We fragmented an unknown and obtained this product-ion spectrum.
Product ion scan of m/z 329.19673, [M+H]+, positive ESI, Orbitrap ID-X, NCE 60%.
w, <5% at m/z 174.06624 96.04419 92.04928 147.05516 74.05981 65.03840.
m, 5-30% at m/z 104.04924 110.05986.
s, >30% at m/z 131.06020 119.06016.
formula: C18H24N4O2
smiles: O=C(NCc1cnn2ccccc12)NC1CCOC2(CCCC2)C1
